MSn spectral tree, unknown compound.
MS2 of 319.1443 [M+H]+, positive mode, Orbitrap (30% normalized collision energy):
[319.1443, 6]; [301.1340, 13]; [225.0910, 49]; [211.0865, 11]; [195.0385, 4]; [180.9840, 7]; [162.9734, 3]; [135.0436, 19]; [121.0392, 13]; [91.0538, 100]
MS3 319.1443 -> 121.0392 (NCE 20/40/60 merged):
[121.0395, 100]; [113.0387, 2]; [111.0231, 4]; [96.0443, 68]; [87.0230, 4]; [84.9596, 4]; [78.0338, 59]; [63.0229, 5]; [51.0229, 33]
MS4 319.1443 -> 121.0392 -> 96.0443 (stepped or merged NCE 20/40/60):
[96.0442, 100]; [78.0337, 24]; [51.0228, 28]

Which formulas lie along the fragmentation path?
C20H19N2O2+ -(C14H14O)-> C6H5N2O+
Write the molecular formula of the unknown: C20H18N2O2
Resolved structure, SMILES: COc1cccc(C(=O)N(Cc2ccccc2)c2ccccn2)c1
